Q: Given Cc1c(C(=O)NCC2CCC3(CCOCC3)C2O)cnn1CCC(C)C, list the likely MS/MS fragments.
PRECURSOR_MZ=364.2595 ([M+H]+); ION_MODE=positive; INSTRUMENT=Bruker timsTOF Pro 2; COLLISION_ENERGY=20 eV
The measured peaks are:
151.113 ... 2 [C10H15O+], 153.140 ... 2 [C9H17N2+], 168.139 ... 6 [C10H18NO+], 179.118 ... 100 [C10H15N2O+], 196.145 ... 3 [C10H18N3O+], 197.129 ... 5, 346.250 ... 36 [C20H32N3O2+], 364.260 ... 75 [C20H34N3O3+]
Ion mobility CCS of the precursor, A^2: 199.6
